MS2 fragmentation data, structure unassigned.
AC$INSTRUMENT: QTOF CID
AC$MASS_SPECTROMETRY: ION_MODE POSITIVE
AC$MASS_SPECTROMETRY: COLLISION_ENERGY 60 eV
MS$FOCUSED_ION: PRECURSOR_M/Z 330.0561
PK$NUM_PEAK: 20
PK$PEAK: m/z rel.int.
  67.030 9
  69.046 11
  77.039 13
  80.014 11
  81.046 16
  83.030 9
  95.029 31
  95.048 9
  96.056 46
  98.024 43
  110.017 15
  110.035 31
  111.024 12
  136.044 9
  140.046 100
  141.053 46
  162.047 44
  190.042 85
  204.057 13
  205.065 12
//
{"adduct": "[M+H]+", "formula": "C12H12FN3O5S", "smiles": "COc1ccc(S(=O)(=O)Nc2cc(C(=O)O)n(C)n2)cc1F"}
